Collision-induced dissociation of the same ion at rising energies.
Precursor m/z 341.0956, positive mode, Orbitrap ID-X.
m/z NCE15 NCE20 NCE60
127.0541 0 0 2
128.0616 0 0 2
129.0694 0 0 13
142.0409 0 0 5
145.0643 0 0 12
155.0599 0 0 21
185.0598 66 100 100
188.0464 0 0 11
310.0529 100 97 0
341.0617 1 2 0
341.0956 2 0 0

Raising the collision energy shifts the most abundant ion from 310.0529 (C17H12NO3S+) to 185.0598 (C12H9O2+).
Adduct	[M+H]+
Fragments	310.0529 C17H12NO3S+, 185.0598 C12H9O2+, 145.0643 C10H9O+, 129.0694 C10H9+
Formula	C18H16N2O3S
Smiles	c1(C(=O)Nc2sccc2C(=O)NC)cc2ccccc2cc1OC
